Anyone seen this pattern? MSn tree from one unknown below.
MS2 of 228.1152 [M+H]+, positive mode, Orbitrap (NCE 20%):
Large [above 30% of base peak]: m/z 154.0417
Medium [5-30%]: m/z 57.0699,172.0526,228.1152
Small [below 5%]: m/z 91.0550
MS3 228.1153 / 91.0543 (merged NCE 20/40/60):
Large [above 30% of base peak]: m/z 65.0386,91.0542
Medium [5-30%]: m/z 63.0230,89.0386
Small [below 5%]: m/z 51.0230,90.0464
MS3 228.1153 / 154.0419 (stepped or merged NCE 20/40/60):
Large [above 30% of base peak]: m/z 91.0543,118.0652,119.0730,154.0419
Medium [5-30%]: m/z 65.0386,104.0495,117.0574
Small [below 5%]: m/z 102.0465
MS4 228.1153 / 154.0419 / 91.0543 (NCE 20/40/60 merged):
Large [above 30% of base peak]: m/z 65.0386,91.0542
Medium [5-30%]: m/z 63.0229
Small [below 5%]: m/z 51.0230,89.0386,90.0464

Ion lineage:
C12H19ClNO+, minus C5H12ClNO gives C7H7+
C12H19ClNO+, minus C4H10O gives C8H9ClN+, minus CH2ClN gives C7H7+
What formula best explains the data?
C12H18ClNO
Top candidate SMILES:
CC(C)(C)NCC(O)c1ccccc1Cl
